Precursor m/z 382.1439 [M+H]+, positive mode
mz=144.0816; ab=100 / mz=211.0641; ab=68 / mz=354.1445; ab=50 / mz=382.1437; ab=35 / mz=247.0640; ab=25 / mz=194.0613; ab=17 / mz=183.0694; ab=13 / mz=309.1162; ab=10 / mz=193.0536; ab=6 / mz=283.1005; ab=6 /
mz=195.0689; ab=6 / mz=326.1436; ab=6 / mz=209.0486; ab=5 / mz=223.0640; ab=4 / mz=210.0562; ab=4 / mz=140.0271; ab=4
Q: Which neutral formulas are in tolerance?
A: C19H25Cl2N3O (-2.2 ppm), C20H20ClN5O (+2.6 ppm), C13H27Cl2F2N3O3 (-8.2 ppm), C14H25Cl2N5O3 (+8.3 ppm); 108 CHNOPSFCl formulas within 10 ppm
Q: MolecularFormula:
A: C20H20ClN5O
Q: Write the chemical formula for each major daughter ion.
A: 223.0640 C11H12ClN2O+, 211.0641 C10H12ClN2O+, 209.0486 C10H10ClN2O+, 195.0689 C10H12ClN2+, 193.0536 C10H10ClN2+, 183.0694 C9H12ClN2+, 144.0816 C10H10N+, 140.0271 C7H7ClN+
Q: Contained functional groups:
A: lactam; tertiary amine; benzene ring; piperazine; aryl chloride
Q: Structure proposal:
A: c1ccc(C)c(-n2cc(CN3CCNC(=O)C3c3ccccc3Cl)nn2)c1
Q: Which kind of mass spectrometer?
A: Bruker timsTOF Pro 2
Q: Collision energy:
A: 20 eV
Q: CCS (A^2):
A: 191.7
